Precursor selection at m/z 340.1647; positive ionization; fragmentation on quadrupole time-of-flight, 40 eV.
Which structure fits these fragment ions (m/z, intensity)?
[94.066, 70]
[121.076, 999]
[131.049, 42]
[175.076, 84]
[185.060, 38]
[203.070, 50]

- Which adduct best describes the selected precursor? [M+H]+
- Formula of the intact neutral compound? C19H21N3O3
- Sum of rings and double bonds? 11
- Functional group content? amide, benzene ring, pyrazole
- Annotated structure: O=C(NC1CCc2cn[nH]c2C1)C1CC1c1ccc2c(c1)OCCO2
